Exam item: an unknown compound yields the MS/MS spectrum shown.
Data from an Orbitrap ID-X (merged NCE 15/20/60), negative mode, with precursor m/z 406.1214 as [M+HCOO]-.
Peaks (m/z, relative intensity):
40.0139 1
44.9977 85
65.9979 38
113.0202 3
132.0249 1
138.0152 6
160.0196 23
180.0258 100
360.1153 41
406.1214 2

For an [M+HCOO]- ion, the uncharged species has mass 406.1214 - 44.9982 = 361.1232 Da.
47 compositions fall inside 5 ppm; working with C18H17F2N3O3 (-1.7 ppm; RDBE 11).
Top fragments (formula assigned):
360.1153 C18H16F2N3O3-, loss of formic acid from the adduct (CH2O2)
65.9979 C3NO-, loss of C16H18F2N2O4
Cleaved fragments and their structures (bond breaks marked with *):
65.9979 *c1cc(*)on1
Verdict: Cc1noc(C)c1CCC(=O)NCc1cc(-c2ccc(F)cc2F)on1 (formula C18H17F2N3O3).
Isomers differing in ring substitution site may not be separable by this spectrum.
